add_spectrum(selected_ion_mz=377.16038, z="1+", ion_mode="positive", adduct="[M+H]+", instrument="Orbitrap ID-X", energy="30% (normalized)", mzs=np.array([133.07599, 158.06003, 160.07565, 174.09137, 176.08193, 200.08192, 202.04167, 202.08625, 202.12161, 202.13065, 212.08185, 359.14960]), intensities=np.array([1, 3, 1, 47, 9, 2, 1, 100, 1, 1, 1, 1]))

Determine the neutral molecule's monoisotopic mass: 376.1535
Possible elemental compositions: C21H20N4O3 (-1.2 ppm), C16H29ClN4S2 (+2.4 ppm), C10H25FN6O6S (-2.5 ppm), C15H26Cl2N6O (-3.8 ppm), C18H21FN4O4 (-4.2 ppm); 52 CHNOPSFCl formulas within 5 ppm
Top-ranked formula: C21H20N4O3
Which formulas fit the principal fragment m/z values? 202.08625 C12H12NO2+, 176.08193 C9H10N3O+, 174.09137 C11H12NO+
Which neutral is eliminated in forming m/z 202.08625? C9H9N3O
From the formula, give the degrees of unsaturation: 14
Give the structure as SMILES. O=C(CCC1Cc2ccccc2NC1=O)Nc1c(-c2ccccc2)[nH][nH]c1=O
What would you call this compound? 3-(2-oxo-1,2,3,4-tetrahydroquinolin-3-yl)-N-(3-oxo-5-phenyl-2,3-dihydro-1H-pyrazol-4-yl)propanamide
